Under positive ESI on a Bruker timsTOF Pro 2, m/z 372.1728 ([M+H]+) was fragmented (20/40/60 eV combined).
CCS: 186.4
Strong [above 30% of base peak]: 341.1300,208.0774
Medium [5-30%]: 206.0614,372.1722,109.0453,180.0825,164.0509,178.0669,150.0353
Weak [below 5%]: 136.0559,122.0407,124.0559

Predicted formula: C20H22FN3O3. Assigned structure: CNC(=O)c1ccc(C)c(NC(=O)c2ccc(N3CCOCC3)c(F)c2)c1. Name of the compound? 3-fluoro-N-[2-methyl-5-(methylcarbamoyl)phenyl]-4-(morpholin-4-yl)benzamide.
